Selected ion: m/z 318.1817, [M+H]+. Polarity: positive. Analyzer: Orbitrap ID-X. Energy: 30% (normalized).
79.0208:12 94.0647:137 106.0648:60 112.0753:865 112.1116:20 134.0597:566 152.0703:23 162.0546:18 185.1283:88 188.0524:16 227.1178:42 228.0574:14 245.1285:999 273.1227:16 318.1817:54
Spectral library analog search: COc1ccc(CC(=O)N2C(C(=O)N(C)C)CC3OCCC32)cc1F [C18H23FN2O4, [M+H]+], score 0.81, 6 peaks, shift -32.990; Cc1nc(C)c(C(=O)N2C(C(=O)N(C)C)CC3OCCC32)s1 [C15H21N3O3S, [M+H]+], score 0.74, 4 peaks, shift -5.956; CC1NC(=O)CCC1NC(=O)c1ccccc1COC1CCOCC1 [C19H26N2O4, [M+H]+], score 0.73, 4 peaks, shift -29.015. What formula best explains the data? C17H23N3O3. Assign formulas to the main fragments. 245.1285 C14H17N2O2+, 185.1283 C9H17N2O2+, 134.0597 C8H8NO+, 112.0753 C6H10NO+, 94.0647 C6H8N+. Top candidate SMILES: CN(C)C(=O)C1CC2OCCC2N1C(=O)CCc1cccnc1. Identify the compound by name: (3aS,6aS)-N,N-dimethyl-4-[3-(pyridin-3-yl)propanoyl]-hexahydro-2H-furo[3,2-b]pyrrole-5-carboxamide.
